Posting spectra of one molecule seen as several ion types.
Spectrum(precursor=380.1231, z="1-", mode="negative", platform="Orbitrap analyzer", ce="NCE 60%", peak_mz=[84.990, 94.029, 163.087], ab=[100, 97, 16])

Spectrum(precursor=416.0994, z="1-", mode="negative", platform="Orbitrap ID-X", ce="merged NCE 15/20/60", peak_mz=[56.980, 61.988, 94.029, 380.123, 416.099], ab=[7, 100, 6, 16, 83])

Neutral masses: 381.1304 from 380.1231 as [M-H]-; 381.1300 from 416.0994 as [M+Cl]-.
1. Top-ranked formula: C18H18F3N3O3
2. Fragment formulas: from the [M+Cl]- precursor, 380.123 C18H17F3N3O3-
3. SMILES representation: O=C(NCc1ccc(OC(F)(F)F)cc1)c1cncc(N2CCOCC2)c1
